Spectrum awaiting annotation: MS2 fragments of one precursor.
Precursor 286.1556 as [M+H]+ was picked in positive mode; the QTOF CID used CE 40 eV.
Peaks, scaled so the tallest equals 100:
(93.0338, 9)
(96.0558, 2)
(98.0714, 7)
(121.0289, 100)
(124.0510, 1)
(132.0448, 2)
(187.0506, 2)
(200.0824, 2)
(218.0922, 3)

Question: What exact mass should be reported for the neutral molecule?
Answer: 285.1477
Question: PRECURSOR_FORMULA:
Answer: C16H20N3O2+
Question: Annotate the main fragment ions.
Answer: 218.0922 C11H12N3O2+; 121.0289 C7H5O2+; 98.0714 C4H8N3+; 93.0338 C6H5O+
Question: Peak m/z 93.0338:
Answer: C6H5O+
Question: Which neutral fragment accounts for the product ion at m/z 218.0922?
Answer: C5H8
Question: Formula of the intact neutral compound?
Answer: C16H19N3O2
Question: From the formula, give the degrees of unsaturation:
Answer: 9
Question: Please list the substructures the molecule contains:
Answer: amide, benzene ring, pyrazole
Question: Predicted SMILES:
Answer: Cn1cc(NC(=O)c2ccc(OC3CCCC3)cc2)cn1
